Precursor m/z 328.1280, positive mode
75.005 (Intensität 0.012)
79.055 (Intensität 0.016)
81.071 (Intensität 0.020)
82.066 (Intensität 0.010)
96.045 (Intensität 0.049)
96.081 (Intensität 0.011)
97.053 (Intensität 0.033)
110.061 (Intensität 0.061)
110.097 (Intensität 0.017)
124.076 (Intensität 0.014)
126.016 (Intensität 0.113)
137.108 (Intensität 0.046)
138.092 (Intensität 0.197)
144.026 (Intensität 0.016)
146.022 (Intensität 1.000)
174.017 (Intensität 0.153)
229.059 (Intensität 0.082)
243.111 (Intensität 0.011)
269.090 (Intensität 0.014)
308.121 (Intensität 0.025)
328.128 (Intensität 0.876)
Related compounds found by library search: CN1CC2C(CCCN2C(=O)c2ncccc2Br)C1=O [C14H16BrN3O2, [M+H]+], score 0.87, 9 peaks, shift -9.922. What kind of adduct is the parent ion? [M+H]+. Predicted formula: C15H16F3N3O2. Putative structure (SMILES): CN1CC2C(CCCN2C(=O)c2ncccc2C(F)(F)F)C1=O. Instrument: Bruker timsTOF Pro 2. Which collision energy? stepped 20/40/60 eV. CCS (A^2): 168.6.
